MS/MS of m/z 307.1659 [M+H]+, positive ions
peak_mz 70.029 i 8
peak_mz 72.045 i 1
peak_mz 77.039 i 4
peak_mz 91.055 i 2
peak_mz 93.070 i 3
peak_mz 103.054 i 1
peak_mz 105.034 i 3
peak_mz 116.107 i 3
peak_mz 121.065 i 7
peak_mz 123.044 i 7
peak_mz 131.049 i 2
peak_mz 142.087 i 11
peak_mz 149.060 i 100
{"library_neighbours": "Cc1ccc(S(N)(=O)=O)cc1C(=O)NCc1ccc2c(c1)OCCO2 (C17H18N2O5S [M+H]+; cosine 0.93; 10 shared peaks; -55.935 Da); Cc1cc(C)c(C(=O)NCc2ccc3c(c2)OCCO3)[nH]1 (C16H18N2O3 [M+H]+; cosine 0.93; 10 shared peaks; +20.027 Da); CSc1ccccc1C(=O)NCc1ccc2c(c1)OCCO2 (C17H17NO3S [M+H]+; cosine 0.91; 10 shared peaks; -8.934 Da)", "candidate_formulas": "C16H22N2O4 (+2.2 ppm), C14H27FN2S2 (-4.4 ppm), C11H23ClN6O2 (+5.0 ppm), C11H20F2N6O2 (-9.7 ppm); 24 CHNOPSFCl formulas within 10 ppm", "formula": "C16H22N2O4", "smiles": "CCC1CN(C(=O)NCc2ccc3c(c2)OCCO3)CCO1", "name": "N-[(2,3-dihydro-1,4-benzodioxin-6-yl)methyl]-2-ethylmorpholine-4-carboxamide", "instrument": "Bruker timsTOF Pro 2", "collision_energy": "40 eV", "ccs": "176.1"}
